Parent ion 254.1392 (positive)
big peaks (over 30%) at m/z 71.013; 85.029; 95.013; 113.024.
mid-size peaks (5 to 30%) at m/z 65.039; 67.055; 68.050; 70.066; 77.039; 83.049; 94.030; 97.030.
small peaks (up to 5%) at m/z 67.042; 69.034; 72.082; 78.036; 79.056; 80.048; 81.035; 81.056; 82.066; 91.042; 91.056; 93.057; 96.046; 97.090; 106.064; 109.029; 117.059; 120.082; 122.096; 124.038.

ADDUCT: [M+H]+
CANDIDATE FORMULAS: C13H19NO4 (+2.0 ppm), C11H24FNS2 (-5.9 ppm), C11H16FN5O (-7.8 ppm); 9 CHNOPSFCl formulas within 10 ppm
FORMULA: C13H19NO4
SMILES: O=C(O)C1CC1C(=O)N(CC1CCOC1)C1CC1
INSTRUMENT: Bruker timsTOF Pro 2
COLLISION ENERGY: 60 eV
